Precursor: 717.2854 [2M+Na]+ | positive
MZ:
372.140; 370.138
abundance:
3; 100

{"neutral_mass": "347.1481", "formula": "C17H21N3O5", "precursor_ion": "C34H42N6NaO10+", "rdbe": "9", "instrument": "Bruker timsTOF Pro 2", "collision_energy": "40 eV", "ccs": "256.2"}
